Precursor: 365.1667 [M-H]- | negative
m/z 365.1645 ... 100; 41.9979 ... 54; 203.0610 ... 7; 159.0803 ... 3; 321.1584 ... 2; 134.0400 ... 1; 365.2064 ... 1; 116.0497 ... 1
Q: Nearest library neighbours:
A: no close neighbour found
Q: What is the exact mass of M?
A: 366.1744
Q: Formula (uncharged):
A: C22H23FN2O2
Q: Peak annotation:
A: 41.9979 CNO-
Q: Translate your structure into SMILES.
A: O=C(NCCc1c[nH]c2ccc(F)cc12)C1(c2ccccc2)CCOCC1
Q: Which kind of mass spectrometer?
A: Orbitrap ID-X
Q: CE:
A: stepped or merged NCE 20/45/60
